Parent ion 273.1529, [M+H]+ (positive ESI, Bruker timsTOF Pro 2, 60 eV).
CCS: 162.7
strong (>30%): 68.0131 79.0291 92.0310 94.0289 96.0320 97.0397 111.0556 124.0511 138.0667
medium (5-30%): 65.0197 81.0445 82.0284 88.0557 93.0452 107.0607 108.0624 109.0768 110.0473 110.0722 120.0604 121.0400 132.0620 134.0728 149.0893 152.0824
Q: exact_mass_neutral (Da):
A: 272.1449
Q: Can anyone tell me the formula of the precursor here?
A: C12H19F2N4O+
Q: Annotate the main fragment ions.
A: 138.0667 C6H8N3O+, 124.0511 C5H6N3O+, 111.0556 C5H7N2O+, 97.0397 C4H5N2O+, 96.0320 C4H4N2O+, 94.0289 C5H4NO+, 92.0310 C3H4F2N+, 79.0291 C4H3N2+
Q: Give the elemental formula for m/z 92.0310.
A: C3H4F2N+
Q: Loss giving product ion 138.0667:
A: C6H11F2N
Q: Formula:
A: C12H18F2N4O
Q: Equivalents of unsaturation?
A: 5
Q: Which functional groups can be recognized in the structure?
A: tertiary amine; aniline nitrogen; piperazine; pyrimidine
Q: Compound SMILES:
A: CCOc1cc(N2CCN(CC(F)F)CC2)ncn1
